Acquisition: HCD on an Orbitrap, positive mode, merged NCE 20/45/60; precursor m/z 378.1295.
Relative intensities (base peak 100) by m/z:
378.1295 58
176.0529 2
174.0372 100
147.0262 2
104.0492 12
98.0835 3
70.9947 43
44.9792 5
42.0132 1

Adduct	[M+H]+
Formula	C18H23N3O2S2
Groups	tertiary amine; sulfonamide; benzene ring; thiazole
Smiles	O=S(=O)(C1CC1)N1CCCN(Cc2csc(-c3ccccc3)n2)CC1
Name	1-(cyclopropanesulfonyl)-4-[(2-phenyl-1,3-thiazol-4-yl)methyl]-1,4-diazepane
